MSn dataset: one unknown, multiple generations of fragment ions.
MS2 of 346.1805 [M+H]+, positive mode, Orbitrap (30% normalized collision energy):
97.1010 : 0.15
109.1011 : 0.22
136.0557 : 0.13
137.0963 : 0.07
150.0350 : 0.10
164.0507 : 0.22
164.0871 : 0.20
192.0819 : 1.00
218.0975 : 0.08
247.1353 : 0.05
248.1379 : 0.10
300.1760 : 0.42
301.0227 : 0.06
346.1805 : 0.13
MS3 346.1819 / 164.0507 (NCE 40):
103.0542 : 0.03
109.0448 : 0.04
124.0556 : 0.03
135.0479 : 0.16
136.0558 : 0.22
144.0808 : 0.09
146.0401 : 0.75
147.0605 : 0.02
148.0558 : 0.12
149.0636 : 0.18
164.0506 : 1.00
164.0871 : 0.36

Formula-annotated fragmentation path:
C20H25FNO3+, minus C11H18O2 gives C9H7FNO+
Formula	C20H24FNO3
Smiles	CC1CCc2cc(F)ccc2N1C(=O)C12CCC(C)(C(=O)O1)C2(C)C
Name	1-[(6-fluoro-2-methyl-3,4-dihydro-1(2H)-quinolinyl)carbonyl]-4,7,7-trimethyl-2-oxabicyclo[2.2.1]heptan-3-one
